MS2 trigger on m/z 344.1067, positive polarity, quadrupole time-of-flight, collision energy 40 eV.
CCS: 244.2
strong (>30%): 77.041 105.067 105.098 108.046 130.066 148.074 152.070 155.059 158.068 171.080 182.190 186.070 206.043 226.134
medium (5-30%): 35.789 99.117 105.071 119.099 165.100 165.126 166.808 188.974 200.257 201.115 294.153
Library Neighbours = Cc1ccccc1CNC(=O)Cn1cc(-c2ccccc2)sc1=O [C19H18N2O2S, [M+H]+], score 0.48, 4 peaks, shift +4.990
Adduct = [M+H]+
Neutral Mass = 343.0991
Formula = C17H17N3O3S
Precursor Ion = C17H18N3O3S+
Groups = amide; aniline nitrogen; nitrile; sulfonamide; benzene ring
Smiles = CCC(=O)Nc1ccc(S(=O)(=O)Nc2ccc(CC#N)cc2)cc1
Name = N-(4-{[4-(cyanomethyl)phenyl]sulfamoyl}phenyl)propanamide
